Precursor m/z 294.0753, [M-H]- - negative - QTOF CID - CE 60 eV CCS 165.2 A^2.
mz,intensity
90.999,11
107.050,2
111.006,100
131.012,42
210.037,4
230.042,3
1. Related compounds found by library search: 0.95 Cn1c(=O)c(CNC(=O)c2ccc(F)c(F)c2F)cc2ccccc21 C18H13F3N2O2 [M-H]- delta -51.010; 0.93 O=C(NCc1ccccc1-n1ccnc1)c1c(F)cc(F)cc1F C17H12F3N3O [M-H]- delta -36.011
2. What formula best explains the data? C15H12F3NO2
3. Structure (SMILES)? CN(Cc1cccc(O)c1)C(=O)c1ccc(F)c(F)c1F
